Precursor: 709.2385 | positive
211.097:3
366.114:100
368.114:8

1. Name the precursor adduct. [2M+Na]+
2. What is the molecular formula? C19H21NO3S
3. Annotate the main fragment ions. 366.114 C19H21NNaO3S+
4. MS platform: Bruker timsTOF Pro 2
5. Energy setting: 40 eV
6. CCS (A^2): 254.8
